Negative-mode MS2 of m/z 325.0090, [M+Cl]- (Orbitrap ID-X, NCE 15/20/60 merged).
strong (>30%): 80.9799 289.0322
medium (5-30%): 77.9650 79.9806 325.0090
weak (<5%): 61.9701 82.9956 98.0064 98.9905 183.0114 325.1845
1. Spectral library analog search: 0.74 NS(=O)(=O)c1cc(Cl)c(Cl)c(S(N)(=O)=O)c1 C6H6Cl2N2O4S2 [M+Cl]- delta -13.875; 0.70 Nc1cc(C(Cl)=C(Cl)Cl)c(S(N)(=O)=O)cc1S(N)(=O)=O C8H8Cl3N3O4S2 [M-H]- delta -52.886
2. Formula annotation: C10H14N2O4S2
3. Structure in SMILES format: S(N)(=O)(=O)c1cc(C(=O)NC2(C)CCOC2)cs1
